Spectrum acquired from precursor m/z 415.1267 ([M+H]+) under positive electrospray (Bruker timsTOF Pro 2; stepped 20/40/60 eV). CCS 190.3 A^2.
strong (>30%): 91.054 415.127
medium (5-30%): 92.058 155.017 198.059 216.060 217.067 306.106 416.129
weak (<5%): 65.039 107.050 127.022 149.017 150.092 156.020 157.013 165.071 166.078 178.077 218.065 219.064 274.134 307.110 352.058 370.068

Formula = C20H22N4O2S2
Smiles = CN(C)S(=O)(=O)c1cccc(CSc2nc(C3CC3)n(-c3ccccc3)n2)c1
